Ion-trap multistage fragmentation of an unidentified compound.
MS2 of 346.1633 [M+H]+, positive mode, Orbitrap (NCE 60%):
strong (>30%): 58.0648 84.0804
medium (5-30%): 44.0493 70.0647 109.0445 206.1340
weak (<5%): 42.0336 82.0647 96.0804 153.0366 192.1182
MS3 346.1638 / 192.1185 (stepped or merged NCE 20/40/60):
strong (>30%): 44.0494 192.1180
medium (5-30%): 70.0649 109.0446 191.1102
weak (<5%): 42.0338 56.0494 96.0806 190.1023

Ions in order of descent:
C20H25FNOS+, minus C8H10OS gives C12H15FN+
1. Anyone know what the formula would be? C20H24FNOS
2. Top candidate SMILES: c1(C2CCN(C)CC2CSc2ccc(OC)cc2)ccc(F)cc1
